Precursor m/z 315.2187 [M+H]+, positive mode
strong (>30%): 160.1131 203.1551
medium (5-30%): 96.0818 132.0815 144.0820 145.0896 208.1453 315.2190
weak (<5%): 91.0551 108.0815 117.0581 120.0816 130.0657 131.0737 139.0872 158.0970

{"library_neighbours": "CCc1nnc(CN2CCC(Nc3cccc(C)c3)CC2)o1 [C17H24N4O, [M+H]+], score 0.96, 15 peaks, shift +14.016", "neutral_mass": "314.2107", "formula": "C18H26N4O", "smiles": "Cc1cccc(NC2CCN(Cc3nnc(C(C)C)o3)CC2)c1", "instrument": "Bruker timsTOF Pro 2", "collision_energy": "20/40/60 eV combined", "ccs": "180.5"}
